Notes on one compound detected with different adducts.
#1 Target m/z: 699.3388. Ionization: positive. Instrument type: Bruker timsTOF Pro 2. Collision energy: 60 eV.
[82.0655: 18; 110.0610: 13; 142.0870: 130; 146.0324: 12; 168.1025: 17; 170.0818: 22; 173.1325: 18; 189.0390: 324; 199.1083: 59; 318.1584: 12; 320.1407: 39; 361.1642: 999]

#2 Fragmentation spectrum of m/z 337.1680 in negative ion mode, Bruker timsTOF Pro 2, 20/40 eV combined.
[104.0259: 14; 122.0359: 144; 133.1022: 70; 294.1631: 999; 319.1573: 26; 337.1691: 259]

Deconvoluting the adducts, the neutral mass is 338.1748 from 699.3388 as [2M+Na]+; 338.1753 from 337.1680 as [M-H]-.
1. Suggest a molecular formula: C19H22N4O2
2. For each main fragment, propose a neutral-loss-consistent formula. from the [2M+Na]+ precursor, 361.1642 C19H22N4NaO2+; 189.0390 C6H6N4NaO2+
3. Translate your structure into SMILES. C(N)(=O)c1nccnc1C(=O)NC1CCCc2ccc(C(C)C)cc21
4. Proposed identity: N2-[(1R)-7-(propan-2-yl)-1,2,3,4-tetrahydronaphthalen-1-yl]pyrazine-2,3-dicarboxamide
